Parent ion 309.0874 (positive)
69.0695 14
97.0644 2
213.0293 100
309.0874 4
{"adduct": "[M+H]+", "neutral_mass": "308.0795", "formula": "C15H14F2N2OS", "fragments": "213.0293 C9H7F2N2S+, 69.0695 C5H9+", "rdbe": "9", "smiles": "O=C(Nc1nc(-c2ccc(F)cc2F)cs1)C1CCCC1", "instrument": "Orbitrap ID-X", "collision_energy": "NCE 30%"}
